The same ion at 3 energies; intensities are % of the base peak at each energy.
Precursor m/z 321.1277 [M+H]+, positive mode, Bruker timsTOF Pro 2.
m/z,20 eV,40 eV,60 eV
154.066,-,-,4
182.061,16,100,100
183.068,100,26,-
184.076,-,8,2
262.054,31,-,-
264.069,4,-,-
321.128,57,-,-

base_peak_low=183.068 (C12H9NO+); base_peak_high=182.061 (C12H8NO+)
- Assign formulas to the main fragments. 262.054 C13H12NO3S+, 183.068 C12H9NO+, 182.061 C12H8NO+
- Anyone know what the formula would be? C16H20N2O3S
- Structure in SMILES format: CC(C)NCc1cccnc1Oc1cccc(S(C)(=O)=O)c1
